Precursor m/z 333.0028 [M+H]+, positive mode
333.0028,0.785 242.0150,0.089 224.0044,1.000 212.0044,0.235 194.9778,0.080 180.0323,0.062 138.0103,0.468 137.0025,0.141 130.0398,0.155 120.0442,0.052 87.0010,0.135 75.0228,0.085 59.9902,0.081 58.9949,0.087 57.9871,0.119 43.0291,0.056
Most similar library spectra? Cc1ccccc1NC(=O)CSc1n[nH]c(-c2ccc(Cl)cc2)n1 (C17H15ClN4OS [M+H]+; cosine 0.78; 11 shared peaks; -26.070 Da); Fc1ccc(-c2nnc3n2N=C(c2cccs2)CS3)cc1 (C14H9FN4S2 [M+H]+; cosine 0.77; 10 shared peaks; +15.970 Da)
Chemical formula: C14H9ClN4S2
Report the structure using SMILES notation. Clc1ccccc1-c1nnc2n1N=C(c1cccs1)CS2
Instrument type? Orbitrap ID-X, MSn scans merged into one pseudo-MS2
Which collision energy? NCE 20/30/40/60 merged
